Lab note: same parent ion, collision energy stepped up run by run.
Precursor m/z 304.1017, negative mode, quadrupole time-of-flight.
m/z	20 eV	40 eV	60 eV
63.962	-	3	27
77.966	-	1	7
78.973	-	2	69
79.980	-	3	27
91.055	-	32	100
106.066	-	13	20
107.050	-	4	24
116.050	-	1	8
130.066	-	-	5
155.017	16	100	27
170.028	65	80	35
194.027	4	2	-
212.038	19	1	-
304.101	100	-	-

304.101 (C16H18NO3S-) dominates at low energy and 91.055 (C7H7-) at high energy.
Question: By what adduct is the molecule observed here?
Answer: [M-H]-
Question: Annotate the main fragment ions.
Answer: 212.038 C9H10NO3S-; 170.028 C7H8NO2S-; 155.017 C7H7O2S-; 91.055 C7H7-; 79.980 H2NO2S-; 78.973 HNO2S-; 63.962 O2S-
Question: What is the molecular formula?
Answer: C16H19NO3S
Question: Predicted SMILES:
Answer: Cc1ccccc1S(=O)(=O)NC(CO)Cc1ccccc1
